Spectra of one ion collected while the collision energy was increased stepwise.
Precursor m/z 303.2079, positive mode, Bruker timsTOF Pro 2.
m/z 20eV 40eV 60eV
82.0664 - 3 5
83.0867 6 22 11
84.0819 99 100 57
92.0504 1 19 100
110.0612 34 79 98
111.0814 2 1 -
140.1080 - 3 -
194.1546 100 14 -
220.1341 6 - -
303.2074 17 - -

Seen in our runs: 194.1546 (C12H20NO+) tops the low-energy scan, 92.0504 (C6H6N+) tops the high-energy scan.
Which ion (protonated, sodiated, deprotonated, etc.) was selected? [M+H]+. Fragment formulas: 194.1546 C12H20NO+, 110.0612 C6H8NO+, 92.0504 C6H6N+, 84.0819 C5H10N+, 83.0867 C6H11+. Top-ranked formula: C18H26N2O2. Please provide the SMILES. Cc1ccnc(OC2CCN(C(=O)C(C)C3CCC3)CC2)c1.
